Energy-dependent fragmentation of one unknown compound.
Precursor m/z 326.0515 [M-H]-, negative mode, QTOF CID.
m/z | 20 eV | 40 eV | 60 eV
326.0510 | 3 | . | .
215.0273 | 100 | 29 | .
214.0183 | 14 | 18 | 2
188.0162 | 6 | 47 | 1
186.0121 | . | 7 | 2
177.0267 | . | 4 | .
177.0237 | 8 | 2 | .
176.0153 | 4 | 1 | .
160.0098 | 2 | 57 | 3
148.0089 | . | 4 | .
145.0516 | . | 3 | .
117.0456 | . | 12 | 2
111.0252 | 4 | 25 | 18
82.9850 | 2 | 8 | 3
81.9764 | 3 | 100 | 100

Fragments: 214.0183 C9H4N5S-; 111.0252 C6H4FO-
Formula: C15H10FN5OS
Smiles: Fc1ccc(OCc2nn3c(-c4ccncc4)nnc3s2)cc1
